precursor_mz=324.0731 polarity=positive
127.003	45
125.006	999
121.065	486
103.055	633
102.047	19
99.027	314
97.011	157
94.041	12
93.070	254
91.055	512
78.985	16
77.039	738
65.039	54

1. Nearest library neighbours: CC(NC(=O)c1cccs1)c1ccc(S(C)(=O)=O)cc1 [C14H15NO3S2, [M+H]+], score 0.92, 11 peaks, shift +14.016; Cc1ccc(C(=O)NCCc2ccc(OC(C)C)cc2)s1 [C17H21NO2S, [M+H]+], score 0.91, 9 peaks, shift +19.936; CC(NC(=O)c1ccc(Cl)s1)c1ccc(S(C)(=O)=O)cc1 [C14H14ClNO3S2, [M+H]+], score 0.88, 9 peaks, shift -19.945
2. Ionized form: [M+H]+
3. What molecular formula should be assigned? C15H17NO3S2
4. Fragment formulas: 125.006 C6H5OS+, 103.055 C8H7+, 77.039 C6H5+
5. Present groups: amide; sulfone; benzene ring; thiophene
6. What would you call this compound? N-[1-(4-methanesulfonylphenyl)ethyl]-5-methylthiophene-2-carboxamide
7. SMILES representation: Cc1ccc(C(=O)NC(C)c2ccc(S(C)(=O)=O)cc2)s1
8. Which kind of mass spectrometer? Bruker timsTOF Pro 2
9. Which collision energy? 60 eV
10. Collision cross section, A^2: 181.5
